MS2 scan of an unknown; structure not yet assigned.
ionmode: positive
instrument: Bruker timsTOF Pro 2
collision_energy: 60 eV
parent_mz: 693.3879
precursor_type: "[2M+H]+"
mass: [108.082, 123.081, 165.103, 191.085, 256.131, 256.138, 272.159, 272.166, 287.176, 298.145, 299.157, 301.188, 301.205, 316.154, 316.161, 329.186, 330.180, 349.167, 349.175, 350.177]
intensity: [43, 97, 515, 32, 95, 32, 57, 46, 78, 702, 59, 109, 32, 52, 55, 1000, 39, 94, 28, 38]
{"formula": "C19H26N2O4", "rdbe": "8", "groups": "carboxylic acid, amide, benzene ring", "smiles": "CNC(=O)c1ccc(C)c(NC(=O)CC2(CC(=O)O)CCCCC2)c1"}
